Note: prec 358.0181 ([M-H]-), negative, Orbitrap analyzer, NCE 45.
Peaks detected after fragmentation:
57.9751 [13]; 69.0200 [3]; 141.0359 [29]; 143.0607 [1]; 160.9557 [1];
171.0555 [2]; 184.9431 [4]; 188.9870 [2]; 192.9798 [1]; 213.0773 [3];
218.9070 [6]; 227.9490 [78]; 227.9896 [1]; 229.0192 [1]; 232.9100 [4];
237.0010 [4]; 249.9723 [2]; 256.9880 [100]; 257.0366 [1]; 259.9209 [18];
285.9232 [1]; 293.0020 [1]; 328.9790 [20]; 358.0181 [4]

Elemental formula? C14H15Cl2N3O2S. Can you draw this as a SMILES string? CCOc1c(Cl)cc(C(=O)Nc2nnc(C(C)C)s2)cc1Cl. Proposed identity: 3,5-dichloro-4-ethoxy-N-(5-isopropyl-1,3,4-thiadiazol-2-yl)benzamide.
